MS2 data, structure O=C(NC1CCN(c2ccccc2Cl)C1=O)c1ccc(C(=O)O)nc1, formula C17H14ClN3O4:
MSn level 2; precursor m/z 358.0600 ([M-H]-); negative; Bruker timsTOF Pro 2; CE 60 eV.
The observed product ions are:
[
78.036/1.000 = C5H4N-
126.012/0.845 = C6H5ClN-
90.035/0.739 = C6H4N-
104.037/0.511
103.030/0.164 = C6H3N2-
133.042/0.108 = C7H5N2O-
125.963/0.052
]
Collision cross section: 194.0
